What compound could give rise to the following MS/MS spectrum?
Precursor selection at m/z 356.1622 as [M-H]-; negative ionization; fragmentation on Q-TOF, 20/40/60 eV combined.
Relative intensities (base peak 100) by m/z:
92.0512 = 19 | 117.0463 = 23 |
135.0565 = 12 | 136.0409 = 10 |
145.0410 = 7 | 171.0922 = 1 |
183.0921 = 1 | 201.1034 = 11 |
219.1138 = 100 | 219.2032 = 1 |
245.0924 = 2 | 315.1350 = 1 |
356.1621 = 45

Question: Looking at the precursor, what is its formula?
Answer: C19H22N3O4-
Question: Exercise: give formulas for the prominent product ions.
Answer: 219.1138 C12H15N2O2-, 201.1034 C12H13N2O-, 135.0565 C7H7N2O-, 117.0463 C7H5N2-, 92.0512 C6H6N-
Question: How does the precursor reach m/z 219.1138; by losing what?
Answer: C7H7NO2
Question: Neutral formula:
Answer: C19H23N3O4
Question: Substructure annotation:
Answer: amide; benzene ring
Question: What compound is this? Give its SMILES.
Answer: N(C(=O)Cc1c(C)noc1C)c1ccccc1C(=O)NCC1CCCO1
Question: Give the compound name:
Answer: 2-[2-(3,5-dimethyl-1,2-oxazol-4-yl)acetamido]-N-[(oxolan-2-yl)methyl]benzamide
